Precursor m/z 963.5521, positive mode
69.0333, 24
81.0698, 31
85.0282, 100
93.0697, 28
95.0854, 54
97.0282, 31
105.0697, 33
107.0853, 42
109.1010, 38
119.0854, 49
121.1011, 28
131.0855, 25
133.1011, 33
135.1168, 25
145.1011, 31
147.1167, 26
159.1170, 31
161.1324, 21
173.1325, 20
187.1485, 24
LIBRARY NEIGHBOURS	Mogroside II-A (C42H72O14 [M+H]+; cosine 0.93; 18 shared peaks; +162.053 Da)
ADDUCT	[M+H]+
FORMULA	C48H82O19
PRECURSOR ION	C48H83O19+
NP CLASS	Terpenoids / Triterpenoids
NAME	Mogroside III
SMILES	C(CC(C)C1CCC2(C)C3CC=C4C(CCC(OC5OC(CO)C(O)C(O)C5O)C4(C)C)C3(C)C(O)CC12C)C(OC1OC(COC2OC(CO)C(O)C(O)C2O)C(O)C(O)C1O)C(C)(C)O
MAIN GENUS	Siraitia
INSTRUMENT	Orbitrap ID-X
COLLISION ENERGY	60% (normalized)
